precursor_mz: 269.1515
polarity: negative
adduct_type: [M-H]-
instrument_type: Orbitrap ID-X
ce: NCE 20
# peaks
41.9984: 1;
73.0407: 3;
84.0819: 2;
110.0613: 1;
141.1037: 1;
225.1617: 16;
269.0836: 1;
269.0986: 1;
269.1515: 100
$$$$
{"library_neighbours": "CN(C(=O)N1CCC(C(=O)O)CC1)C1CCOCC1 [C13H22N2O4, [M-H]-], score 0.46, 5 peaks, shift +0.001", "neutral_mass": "270.1580", "candidate_formulas": "C10H23FN2O5 (-1.2 ppm), C16H21F3 (-2.8 ppm), C13H22N2O4 (+3.0 ppm), C11H24F2N2OS (+3.8 ppm); 5 CHNOPSFCl formulas within 5 ppm", "formula": "C13H22N2O4", "precursor_ion": "C13H21N2O4-", "groups": "carboxylic acid, urea, piperidine", "smiles": "CN(C(=O)N1CCCC(C(=O)O)C1)C1CCOCC1"}
